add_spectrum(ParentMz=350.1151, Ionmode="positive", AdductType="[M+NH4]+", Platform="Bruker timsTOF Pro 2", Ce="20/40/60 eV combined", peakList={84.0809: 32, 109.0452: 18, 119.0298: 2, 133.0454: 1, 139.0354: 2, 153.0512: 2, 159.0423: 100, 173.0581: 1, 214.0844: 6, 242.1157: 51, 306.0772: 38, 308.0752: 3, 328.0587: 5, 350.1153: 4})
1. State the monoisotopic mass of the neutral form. 332.0806
2. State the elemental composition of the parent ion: C14H19F3N3O2S+
3. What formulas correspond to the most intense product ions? 306.0772 C13H15F3NO2S+, 159.0423 C8H6F3+, 109.0452 C7H6F+, 84.0809 C5H10N+
4. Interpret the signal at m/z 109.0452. C7H6F+
5. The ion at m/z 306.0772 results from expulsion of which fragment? CH4N2
6. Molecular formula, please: C14H15F3N2O2S
7. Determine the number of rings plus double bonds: 7
8. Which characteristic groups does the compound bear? nitrile; sulfonamide; benzene ring; trifluoromethyl
9. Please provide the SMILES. CN(C1(C#N)CCC1)S(=O)(=O)Cc1ccccc1C(F)(F)F
10. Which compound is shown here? N-(1-cyanocyclobutyl)-N-methyl-1-[2-(trifluoromethyl)phenyl]methanesulfonamide
